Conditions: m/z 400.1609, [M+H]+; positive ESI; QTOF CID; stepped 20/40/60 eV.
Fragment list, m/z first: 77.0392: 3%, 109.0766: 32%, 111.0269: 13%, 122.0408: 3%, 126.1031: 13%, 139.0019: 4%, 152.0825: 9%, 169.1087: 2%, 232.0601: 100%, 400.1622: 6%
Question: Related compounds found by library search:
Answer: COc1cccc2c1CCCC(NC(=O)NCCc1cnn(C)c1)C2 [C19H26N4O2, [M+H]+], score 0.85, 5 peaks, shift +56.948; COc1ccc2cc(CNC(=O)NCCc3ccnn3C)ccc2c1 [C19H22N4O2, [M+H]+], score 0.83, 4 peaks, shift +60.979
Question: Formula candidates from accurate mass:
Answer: C20H22FN5OS (+1.8 ppm), C14H25Cl2F2N7 (+4.9 ppm), C13H24F6N3O2P (+6.5 ppm); 110 CHNOPSFCl formulas within 10 ppm
Question: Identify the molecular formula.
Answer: C20H22FN5OS
Question: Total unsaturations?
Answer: 12
Question: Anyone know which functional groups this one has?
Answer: urea, benzene ring, imidazole, thiazole, aryl fluoride
Question: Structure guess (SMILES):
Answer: n1(C)ccnc1C(C)NC(=O)NC1CCCc2nc(-c3ccc(F)cc3)sc21
